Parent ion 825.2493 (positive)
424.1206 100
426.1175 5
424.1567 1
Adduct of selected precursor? [2M+Na]+. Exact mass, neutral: 401.1306. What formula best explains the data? C21H21ClFN3O2. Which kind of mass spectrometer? Bruker timsTOF Pro 2. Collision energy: stepped 20/40/60 eV. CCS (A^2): 270.6.
